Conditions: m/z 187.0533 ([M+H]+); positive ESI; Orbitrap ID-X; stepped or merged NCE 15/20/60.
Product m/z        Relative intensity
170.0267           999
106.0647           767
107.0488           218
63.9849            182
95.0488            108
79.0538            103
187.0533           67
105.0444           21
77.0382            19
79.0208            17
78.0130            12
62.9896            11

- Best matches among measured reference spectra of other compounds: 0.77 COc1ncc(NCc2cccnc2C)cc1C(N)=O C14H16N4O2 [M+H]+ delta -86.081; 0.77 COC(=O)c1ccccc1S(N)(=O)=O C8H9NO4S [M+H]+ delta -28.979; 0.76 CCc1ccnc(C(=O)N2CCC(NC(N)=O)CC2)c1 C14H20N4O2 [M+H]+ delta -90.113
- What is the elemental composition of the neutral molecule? C7H10N2O2S
- Any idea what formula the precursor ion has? C7H11N2O2S+
- Note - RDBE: 4
- Substance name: mafenide
- Which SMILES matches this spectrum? NCc1ccc(S(N)(=O)=O)cc1
